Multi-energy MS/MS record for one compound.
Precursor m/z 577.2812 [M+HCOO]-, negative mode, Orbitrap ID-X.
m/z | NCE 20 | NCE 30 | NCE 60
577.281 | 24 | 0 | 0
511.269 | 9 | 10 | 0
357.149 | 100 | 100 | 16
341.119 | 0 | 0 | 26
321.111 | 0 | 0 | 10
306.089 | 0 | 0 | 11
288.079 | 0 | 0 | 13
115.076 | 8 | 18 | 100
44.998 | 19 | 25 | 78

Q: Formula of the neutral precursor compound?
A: C30H41FO7
Q: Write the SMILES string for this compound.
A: CC(C)(C)CC(=O)OCC(=O)C12OC(C)(C)OC1CC1C3CCC4=CC(=O)C=CC4(C)C3(F)C(O)CC12C
Q: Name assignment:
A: Triamcinolone hexacetonide
